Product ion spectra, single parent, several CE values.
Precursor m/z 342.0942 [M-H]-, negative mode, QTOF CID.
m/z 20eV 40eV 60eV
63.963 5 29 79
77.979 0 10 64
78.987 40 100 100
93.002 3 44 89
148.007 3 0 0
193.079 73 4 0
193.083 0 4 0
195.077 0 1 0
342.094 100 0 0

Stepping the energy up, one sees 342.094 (C16H21ClNO3S-) lose its lead to 78.987 (CH3O2S-).
Peak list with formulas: 193.079 C12H14Cl-, 93.002 C2H5O2S-, 78.987 CH3O2S-, 77.979 CH2O2S-, 63.963 O2S-. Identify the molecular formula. C16H22ClNO3S. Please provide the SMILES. CS(=O)(=O)CCNC(=O)C1(c2cccc(Cl)c2)CCCCC1. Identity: 1-(3-chlorophenyl)-N-(2-methanesulfonylethyl)cyclohexane-1-carboxamide.
